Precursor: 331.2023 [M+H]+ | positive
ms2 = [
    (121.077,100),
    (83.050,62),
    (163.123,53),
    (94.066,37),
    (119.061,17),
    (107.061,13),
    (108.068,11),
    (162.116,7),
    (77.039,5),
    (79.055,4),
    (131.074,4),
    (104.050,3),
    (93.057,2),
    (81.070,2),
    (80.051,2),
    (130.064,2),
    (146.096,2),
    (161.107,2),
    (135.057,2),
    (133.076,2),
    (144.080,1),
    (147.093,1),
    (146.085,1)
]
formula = C19H26N2O3
precursor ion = C19H27N2O3+
fragments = 163.123 C10H15N2+, 162.116 C10H14N2+, 121.077 C7H9N2+, 119.061 C7H7N2+, 108.068 C6H8N2+, 107.061 C6H7N2+, 94.066 C6H8N+, 83.050 C5H7O+
groups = amide; benzene ring
smiles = CC(=O)N1CC(C)CN(C(=O)CC2CCOCC2)c2ccccc21
instrument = Bruker timsTOF Pro 2
collision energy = 60 eV
ccs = 174.8
